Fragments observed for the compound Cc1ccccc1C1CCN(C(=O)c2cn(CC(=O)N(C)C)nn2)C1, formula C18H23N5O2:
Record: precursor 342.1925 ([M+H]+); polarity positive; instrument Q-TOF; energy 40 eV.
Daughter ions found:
82.030 11
86.061 100
105.071 12
117.071 9
119.050 7
125.072 21
129.070 9
145.102 39
153.067 22
156.082 9
162.128 17
213.140 7
Ion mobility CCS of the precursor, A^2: 188.1
